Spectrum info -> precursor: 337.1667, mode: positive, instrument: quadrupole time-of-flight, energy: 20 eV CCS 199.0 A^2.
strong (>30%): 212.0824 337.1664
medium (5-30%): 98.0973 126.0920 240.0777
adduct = [M+H]+
candidate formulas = C19H20N4O2 (+2.4 ppm), C18H25ClN2O2 (-3.1 ppm), C16H26F2O3S (+7.0 ppm), C16H24N4O2S (-7.7 ppm), C17H30Cl2O2 (-8.5 ppm); 43 CHNOPSFCl formulas within 10 ppm
formula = C19H20N4O2
rdbe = 12
smiles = CN1CCCC(c2nc(-c3ccc(Oc4ccccc4)nc3)no2)C1
